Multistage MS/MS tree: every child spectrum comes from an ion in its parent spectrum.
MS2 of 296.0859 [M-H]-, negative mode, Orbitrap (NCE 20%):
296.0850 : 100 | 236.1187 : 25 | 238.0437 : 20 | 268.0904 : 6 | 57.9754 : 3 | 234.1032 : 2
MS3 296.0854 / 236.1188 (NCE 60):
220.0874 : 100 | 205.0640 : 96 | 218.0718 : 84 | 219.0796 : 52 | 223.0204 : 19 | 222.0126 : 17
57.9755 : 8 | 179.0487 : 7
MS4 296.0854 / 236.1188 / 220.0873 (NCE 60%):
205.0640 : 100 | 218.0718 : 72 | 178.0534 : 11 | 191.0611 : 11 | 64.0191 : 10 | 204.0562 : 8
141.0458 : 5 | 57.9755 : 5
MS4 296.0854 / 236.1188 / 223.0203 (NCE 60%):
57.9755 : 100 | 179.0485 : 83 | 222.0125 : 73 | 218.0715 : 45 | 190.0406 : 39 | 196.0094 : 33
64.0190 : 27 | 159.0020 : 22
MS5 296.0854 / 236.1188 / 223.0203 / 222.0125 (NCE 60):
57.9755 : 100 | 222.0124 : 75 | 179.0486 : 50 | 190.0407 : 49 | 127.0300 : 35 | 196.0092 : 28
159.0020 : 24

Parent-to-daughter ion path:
C16H14N3OS-, minus COS gives C15H14N3-, minus CH4 gives C14H10N3-
Elemental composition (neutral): C16H15N3OS. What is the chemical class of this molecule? Organoheterocyclic compounds / Benzoxazines. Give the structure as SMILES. Cn1c(C#N)ccc1-c1ccc2c(c1)C(C)(C)OC(=S)N2. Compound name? Tanaproget.
